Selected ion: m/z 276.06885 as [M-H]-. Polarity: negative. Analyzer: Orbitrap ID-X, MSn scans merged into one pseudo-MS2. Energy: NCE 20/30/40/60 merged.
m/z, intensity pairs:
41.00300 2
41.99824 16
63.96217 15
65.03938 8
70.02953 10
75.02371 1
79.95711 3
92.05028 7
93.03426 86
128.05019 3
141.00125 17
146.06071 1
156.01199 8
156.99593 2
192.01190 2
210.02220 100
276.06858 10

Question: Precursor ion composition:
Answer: C14H14NO3S-
Question: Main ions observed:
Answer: 210.02220 C9H8NO3S-, 156.01199 C6H6NO2S-, 141.00125 C6H5O2S-, 93.03426 C6H5O-, 70.02953 C3H4NO-, 65.03938 C5H5-, 63.96217 O2S-, 41.99824 CNO-
Question: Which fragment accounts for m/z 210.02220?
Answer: C9H8NO3S-
Question: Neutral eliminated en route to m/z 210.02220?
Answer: C5H6
Question: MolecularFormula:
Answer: C14H15NO3S
Question: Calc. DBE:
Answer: 8
Question: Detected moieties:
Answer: amide, sulfonamide, benzene ring
Question: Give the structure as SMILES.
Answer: O=C(NS(=O)(=O)c1ccccc1)C1CC2C=CC1C2
